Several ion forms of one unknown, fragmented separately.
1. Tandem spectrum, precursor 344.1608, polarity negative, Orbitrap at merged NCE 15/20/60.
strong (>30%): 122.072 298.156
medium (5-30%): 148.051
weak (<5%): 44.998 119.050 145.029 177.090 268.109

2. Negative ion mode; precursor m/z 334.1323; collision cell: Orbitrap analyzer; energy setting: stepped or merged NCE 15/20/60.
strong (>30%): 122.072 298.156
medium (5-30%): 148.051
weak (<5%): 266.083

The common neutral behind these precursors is 299.1626 from 344.1608 as [M+HCOO]-, 299.1629 from 334.1323 as [M+Cl]-.
FORMULA	C17H21N3O2
FRAGMENTS	from the [M+Cl]- precursor, 298.156 C17H20N3O2-; 148.051 C7H6N3O-; 122.072 C6H8N3-
SMILES	C1(c2cc(NC(=O)C(C)Cc3ccc(OC)cc3)n[nH]2)CC1
